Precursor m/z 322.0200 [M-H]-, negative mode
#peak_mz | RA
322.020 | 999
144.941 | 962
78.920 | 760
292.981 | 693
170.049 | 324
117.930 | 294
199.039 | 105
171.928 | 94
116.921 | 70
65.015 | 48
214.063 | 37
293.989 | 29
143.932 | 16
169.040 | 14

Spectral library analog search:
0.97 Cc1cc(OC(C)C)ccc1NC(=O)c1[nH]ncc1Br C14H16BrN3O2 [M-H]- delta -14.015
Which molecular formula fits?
C13H14BrN3O2
What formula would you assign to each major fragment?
292.981 C11H8BrN3O2-; 171.928 C4HBrN2O-; 144.941 C3H2BrN2-; 78.920 Br-; 65.015 C3HN2-
Structure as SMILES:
[nH]1ncc(Br)c1C(=O)Nc1ccc(OCC)c(C)c1
Instrument:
Bruker timsTOF Pro 2
Energy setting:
stepped 20/40/60 eV
CCS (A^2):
171.6
